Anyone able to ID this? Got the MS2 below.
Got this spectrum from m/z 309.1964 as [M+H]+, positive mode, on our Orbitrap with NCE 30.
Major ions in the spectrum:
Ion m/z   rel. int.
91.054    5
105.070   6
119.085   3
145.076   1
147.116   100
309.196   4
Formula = C20H24N2O
Smiles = n1c(C(C)O)n(Cc2ccc(C(C)CC)cc2)c2ccccc12
